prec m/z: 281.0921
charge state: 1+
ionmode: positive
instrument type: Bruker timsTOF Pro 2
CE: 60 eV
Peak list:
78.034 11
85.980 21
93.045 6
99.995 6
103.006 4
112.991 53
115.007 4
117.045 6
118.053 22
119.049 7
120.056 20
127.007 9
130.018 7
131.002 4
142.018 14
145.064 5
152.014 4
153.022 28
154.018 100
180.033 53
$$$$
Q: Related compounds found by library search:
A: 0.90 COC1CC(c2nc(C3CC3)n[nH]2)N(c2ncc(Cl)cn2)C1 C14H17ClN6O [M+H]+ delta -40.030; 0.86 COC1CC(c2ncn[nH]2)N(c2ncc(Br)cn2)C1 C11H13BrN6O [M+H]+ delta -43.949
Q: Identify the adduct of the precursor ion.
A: [M+H]+
Q: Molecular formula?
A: C11H13ClN6O
Q: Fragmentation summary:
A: 180.033 C8H7ClN3+, 154.018 C6H5ClN3+, 153.022 C7H6ClN2+, 120.056 C6H6N3+, 112.991 C4H2ClN2+
Q: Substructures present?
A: methoxy, pyrrolidine, pyrimidine, aryl chloride
Q: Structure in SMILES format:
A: COC1CC(c2ncn[nH]2)N(c2ncc(Cl)cn2)C1
